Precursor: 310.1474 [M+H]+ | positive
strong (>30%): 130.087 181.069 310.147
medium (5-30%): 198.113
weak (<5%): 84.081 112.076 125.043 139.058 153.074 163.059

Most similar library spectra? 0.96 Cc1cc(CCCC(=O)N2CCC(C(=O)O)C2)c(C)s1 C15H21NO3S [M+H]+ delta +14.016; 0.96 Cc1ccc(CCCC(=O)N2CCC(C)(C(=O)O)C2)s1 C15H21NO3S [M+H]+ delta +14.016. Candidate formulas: C16H23NO3S (+0.8 ppm), C9H23N7OS2 (-1.4 ppm), C12H22F2N3O2P (-5.3 ppm), C9H20FN7O2S (+5.8 ppm), C12H23NO8 (-7.3 ppm); 26 CHNOPSFCl formulas within 10 ppm. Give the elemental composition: C16H23NO3S. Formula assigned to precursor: C16H24NO3S+. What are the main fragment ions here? 198.113 C10H16NO3+; 181.069 C10H13OS+; 130.087 C6H12NO2+. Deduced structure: Cc1cc(CCCC(=O)N2CCC(C)(C(=O)O)C2)c(C)s1. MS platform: Bruker timsTOF Pro 2. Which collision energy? 20 eV. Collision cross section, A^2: 171.1.
